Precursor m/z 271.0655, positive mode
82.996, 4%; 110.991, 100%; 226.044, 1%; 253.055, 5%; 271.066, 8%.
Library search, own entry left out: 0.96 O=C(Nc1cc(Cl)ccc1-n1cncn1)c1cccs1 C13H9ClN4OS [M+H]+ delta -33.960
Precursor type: [M+H]+
Which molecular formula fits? C13H10N4OS
Q: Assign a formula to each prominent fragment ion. 253.055 C13H9N4S+; 110.991 C5H3OS+; 82.996 C4H3S+
What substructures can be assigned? amide, benzene ring, thiophene
Enter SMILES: O=C(Nc1ccccc1-n1cncn1)c1cccs1
Instrument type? Bruker timsTOF Pro 2
Energy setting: 20/40/60 eV combined
CCS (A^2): 159.8
